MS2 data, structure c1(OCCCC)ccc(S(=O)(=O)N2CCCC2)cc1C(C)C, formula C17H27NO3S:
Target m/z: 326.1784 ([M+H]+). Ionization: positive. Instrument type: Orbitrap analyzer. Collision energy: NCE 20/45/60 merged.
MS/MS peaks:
- 43.018 (14),
- 85.064 (23),
- 111.026 (10),
- 121.028 (74),
- 205.086 (13),
- 242.117 (8),
- 326.175 (100)
